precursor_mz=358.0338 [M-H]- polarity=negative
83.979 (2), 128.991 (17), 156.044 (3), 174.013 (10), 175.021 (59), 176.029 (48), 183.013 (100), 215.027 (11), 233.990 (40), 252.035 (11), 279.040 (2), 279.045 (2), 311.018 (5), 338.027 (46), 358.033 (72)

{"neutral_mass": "359.0408", "formula": "C16H11ClFN5S", "precursor_ion": "C16H10ClFN5S-", "fragments": "338.027 C16H9ClN5S-; 215.027 C9H5N5S-; 128.991 C6H3ClF-", "groups": "benzene ring, pyridine, imidazole, aryl fluoride, aryl chloride", "smiles": "Fc1cccc(Cl)c1CNc1nn2cc(-c3cccnc3)nc2s1", "instrument": "Bruker timsTOF Pro 2", "collision_energy": "20 eV", "ccs": "184.8"}
